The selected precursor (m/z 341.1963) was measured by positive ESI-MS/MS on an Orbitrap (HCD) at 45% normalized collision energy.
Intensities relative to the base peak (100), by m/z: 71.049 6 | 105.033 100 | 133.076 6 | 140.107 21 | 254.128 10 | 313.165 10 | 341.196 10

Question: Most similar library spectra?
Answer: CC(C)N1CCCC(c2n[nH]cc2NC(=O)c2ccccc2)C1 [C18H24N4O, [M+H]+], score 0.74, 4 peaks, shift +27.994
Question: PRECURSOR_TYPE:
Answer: [M+H]+
Question: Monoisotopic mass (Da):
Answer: 340.1899
Question: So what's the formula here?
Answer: C19H24N4O2
Question: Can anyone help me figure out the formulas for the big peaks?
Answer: 254.128 C15H16N3O+; 140.107 C8H14NO+; 105.033 C7H5O+
Question: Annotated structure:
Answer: O=C(Nc1cn[nH]c1C1CCCN(C2CCOC2)C1)c1ccccc1
